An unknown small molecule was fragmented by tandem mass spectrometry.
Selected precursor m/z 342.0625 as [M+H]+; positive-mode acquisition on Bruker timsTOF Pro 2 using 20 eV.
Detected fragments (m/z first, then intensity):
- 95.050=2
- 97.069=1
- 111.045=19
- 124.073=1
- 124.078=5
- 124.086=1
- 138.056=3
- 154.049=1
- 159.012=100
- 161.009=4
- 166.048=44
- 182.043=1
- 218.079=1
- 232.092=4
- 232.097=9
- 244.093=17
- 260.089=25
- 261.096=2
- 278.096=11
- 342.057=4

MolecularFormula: C12H14F3NO5S
Which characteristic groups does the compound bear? carboxylic acid, sulfonamide, pyrrolidine, furan, trifluoromethyl
Structural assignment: OC(=O)C1CN(S(=O)(=O)c2cc(C)oc2C)CC1C(F)(F)F
